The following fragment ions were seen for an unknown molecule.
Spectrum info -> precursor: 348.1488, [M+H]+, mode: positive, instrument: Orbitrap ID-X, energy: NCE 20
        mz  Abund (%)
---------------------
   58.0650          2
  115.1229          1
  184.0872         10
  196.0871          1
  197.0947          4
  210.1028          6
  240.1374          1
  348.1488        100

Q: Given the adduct [M+H]+, what is the neutral mass? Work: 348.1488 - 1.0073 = 347.1415 Da.
formula_candidates=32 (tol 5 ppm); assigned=C16H21N5O2S; error=-0.2 ppm; rdbe=9
Sub-formulas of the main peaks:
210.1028 C13H12N3+, loss of C3H10N2O2S
197.0947 C12H11N3+, loss of C4H11N2O2S
184.0872 C11H10N3+, loss of C5H12N2O2S
Substructure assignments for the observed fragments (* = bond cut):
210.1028 *C1CN(c2ccc(-c3ccccc3)nn2)C1
197.0947 *CN(C*)c1ccc(-c2ccccc2)nn1
Candidate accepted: CN(C)S(=O)(=O)N(C)C1CN(c2ccc(-c3ccccc3)nn2)C1, C16H21N5O2S.
